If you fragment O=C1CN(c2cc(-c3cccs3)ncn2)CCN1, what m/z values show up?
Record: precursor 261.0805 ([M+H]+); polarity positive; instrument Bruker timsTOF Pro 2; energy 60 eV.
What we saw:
97.011 12 | 108.004 11 | 109.011 36 | 110.007 56 | 134.007 100 | 135.014 29 | 136.022 38 | 151.033 12 | 160.022 10 | 161.018 13 C8H5N2S+ | 162.025 30 C8H6N2S+ | 163.033 32 C8H7N2S+ | 177.048 12 | 178.045 25 C8H8N3S+ | 190.044 58 C9H8N3S+ | 204.060 10 C10H10N3S+
